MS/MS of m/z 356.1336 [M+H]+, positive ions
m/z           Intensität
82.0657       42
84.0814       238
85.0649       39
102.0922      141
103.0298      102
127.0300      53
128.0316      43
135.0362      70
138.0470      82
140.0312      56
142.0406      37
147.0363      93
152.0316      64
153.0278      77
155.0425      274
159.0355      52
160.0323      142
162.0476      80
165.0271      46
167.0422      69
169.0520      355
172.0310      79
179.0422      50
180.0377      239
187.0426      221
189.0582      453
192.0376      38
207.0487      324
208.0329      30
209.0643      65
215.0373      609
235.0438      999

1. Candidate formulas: C10H19F6N5S (-0.6 ppm), C15H16F3N5O2 (+2.0 ppm), C9H18F5N5O4 (-4.4 ppm); 74 CHNOPSFCl formulas within 10 ppm
2. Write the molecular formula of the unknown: C15H16F3N5O2
3. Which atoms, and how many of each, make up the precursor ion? C15H17F3N5O2+
4. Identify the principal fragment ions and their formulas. 172.0310 C9H3FN3+, 102.0922 C5H12NO+, 84.0814 C5H10N+
5. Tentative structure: O=C(Nc1ccn(-c2ncccc2C(F)(F)F)n1)N1CCCC1CO
6. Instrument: Bruker timsTOF Pro 2
7. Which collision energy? 60 eV
8. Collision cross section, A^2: 175.5
